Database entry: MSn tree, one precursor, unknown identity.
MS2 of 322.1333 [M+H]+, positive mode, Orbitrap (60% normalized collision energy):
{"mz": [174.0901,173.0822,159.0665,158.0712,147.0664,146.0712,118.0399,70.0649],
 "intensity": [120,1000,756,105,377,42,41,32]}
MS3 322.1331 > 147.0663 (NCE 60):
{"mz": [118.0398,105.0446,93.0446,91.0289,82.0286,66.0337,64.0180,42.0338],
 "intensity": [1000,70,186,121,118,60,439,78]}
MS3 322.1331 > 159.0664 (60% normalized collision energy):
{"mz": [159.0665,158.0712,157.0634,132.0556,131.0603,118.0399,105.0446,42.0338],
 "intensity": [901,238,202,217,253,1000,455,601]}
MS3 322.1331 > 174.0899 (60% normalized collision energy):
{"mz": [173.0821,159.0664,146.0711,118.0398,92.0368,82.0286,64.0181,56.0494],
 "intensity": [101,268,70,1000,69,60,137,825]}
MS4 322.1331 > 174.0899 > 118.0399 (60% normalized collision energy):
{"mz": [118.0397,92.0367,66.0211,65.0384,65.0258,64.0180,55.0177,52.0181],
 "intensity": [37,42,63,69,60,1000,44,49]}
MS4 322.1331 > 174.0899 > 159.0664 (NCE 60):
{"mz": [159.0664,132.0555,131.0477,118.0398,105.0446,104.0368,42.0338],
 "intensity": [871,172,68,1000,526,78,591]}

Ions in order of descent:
C14H20N5O2S+ -(C7H13NO2S)-> C7H7N4+
C14H20N5O2S+ -(C6H13NO2S)-> C8H7N4+
C14H20N5O2S+ -(C5H10NO2S)-> C9H10N4+ -(C3H6N)-> C6H4N3+
C14H20N5O2S+ -(C5H10NO2S)-> C9H10N4+ -(CH3)-> C8H7N4+
1. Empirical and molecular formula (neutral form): C14H19N5O2S
2. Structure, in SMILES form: CN(CC1CN(c2ncnc3[nH]ccc23)C1)S(=O)(=O)C1CC1
